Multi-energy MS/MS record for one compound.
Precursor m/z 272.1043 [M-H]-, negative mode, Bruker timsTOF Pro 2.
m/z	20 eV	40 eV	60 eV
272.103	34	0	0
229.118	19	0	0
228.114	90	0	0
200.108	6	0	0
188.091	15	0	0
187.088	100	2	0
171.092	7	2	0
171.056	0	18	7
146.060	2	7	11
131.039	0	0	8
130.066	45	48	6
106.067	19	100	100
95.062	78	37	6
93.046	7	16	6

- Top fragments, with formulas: 228.114 C13H14N3O-, 106.067 C7H8N-, 95.062 C5H7N2-, 93.046 C5H5N2-
- what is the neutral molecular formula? C14H15N3O3
- Top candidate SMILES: N(C(=O)c1cn(C)nc1C)c1ccc(C)c(C(=O)O)c1
